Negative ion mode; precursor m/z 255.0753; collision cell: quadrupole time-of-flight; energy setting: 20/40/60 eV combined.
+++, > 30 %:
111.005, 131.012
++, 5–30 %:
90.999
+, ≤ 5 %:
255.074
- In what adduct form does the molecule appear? [M-H]-
- What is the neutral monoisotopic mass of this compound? 256.0823
- Which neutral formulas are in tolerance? C7H17FN4OS2 (-0.8 ppm), C12H11F3N2O (+0.9 ppm), C7H9FN8O2 (-2.6 ppm), C9H21ClN2S2 (-3.5 ppm), C12H14F2N2S (-7.8 ppm); 26 CHNOPSFCl formulas within 10 ppm
- Elemental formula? C12H11F3N2O
- Total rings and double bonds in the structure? 7
- In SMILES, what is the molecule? C(C)C(CC#N)NC(=O)c1cc(F)c(F)cc1F
